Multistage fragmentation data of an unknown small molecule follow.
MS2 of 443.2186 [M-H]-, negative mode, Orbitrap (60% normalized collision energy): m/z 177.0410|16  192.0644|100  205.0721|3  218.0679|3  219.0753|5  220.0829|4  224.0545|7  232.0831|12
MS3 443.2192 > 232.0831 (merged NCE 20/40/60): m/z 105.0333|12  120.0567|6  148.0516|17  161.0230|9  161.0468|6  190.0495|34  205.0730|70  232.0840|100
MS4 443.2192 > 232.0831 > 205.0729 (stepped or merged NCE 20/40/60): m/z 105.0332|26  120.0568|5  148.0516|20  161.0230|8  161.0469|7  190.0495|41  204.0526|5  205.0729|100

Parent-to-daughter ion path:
C25H27N6O2- -(C15H17N)-> C10H10N5O2- -(CHN)-> C9H9N4O2-
Anyone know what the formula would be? C25H28N6O2. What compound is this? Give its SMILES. Cn1c(=O)c2[nH]c(CN3CCN(C(c4ccccc4)c4ccccc4)CC3)nc2n(C)c1=O.
